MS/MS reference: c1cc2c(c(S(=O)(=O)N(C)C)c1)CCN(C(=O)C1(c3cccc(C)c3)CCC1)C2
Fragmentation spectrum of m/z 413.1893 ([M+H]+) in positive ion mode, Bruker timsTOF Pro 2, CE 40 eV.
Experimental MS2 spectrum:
105.0706 112 C8H9+
115.0551 90 C9H7+
117.0709 703 C9H9+
119.0864 241 C9H11+
130.0720 151
131.0865 679 C10H11+
145.1020 999 C11H13+
147.0812 92 C10H11O+
239.0860 212
241.1012 166
357.1636 188 C20H25N2O2S+
385.1624 226 C21H25N2O3S+
CCS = 197.2
